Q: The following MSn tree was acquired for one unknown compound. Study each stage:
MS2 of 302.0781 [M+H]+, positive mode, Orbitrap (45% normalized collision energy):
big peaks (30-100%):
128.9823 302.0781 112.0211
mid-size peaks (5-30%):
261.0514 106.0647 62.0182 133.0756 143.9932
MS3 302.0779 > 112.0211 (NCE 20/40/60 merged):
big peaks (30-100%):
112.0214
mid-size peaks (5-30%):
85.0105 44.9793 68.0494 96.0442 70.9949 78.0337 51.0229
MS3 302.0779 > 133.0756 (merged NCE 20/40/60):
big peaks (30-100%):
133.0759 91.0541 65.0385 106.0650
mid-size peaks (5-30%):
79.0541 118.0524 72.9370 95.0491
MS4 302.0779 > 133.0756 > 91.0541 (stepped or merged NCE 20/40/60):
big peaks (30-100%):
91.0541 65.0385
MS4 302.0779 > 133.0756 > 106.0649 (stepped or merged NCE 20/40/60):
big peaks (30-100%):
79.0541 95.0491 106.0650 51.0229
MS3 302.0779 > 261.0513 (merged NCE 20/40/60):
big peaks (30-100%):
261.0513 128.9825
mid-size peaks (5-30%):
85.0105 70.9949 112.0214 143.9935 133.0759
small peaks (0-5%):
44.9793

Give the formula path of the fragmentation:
C15H16N3S2+ -(C10H10N2S)-> C5H6NS+
C15H16N3S2+ -(C2H3N)-> C13H13N2S2+
formula	C15H15N3S2
smiles	Cc1ccc(Nc2nc(-c3sc(C)nc3C)cs2)cc1
